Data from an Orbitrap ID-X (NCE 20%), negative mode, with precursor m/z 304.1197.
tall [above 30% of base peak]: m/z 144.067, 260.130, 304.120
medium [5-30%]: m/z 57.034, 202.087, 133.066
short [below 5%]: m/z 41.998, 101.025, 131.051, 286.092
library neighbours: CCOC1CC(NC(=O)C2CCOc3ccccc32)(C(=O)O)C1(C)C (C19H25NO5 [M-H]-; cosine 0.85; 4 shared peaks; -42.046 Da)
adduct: [M-H]-
neutral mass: 305.1263
formula: C16H19NO5
precursor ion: C16H18NO5-
fragments: 260.130 C15H18NO3-, 202.087 C12H12NO2-, 144.067 C6H10NO3-, 133.066 C9H9O-, 57.034 C3H5O-
smiles: OC(=O)CC1COCCN1C(=O)C1OCCc2ccccc21
